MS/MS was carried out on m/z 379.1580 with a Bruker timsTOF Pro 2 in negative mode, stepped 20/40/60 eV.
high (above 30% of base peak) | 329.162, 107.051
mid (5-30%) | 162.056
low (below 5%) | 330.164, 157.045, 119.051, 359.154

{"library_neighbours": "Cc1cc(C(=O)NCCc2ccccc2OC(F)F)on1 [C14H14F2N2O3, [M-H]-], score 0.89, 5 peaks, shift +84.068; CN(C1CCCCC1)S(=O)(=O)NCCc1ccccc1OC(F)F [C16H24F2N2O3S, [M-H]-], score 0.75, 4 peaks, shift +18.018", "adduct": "[M-H]-", "candidate_formulas": "C17H26F2O7 (+1.6 ppm), C18H22F2N4O3 (-1.9 ppm), C14H28ClF3N2O4 (-9.7 ppm); 96 CHNOPSFCl formulas within 10 ppm", "formula": "C18H22F2N4O3", "smiles": "Cc1noc(C2CCN(C(=O)NCCc3ccccc3OC(F)F)CC2)n1", "name": "N-{2-[2-(difluoromethoxy)phenyl]ethyl}-4-(3-methyl-1,2,4-oxadiazol-5-yl)piperidine-1-carboxamide"}
